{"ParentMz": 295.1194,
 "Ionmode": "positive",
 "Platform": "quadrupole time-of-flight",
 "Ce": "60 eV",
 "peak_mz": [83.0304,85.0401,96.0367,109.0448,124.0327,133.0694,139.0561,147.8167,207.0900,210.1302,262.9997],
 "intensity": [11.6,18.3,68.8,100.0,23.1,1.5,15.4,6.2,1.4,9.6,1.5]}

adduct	[M+H]+
formula	C13H15FN4O3
smiles	COc1cc(F)cc(CNC(=O)NCc2nc(C)no2)c1
name	1-[(3-fluoro-5-methoxyphenyl)methyl]-3-[(3-methyl-1,2,4-oxadiazol-5-yl)methyl]urea
